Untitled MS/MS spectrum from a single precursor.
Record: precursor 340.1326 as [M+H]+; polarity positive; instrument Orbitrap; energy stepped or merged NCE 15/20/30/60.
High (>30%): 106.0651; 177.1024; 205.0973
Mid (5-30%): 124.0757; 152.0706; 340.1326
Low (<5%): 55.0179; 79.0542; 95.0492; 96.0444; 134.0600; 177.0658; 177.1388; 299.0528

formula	C15H21N3O4S
smiles	CCc1cccnc1C(=O)NC(C)C(=O)N1CCS(=O)(=O)CC1
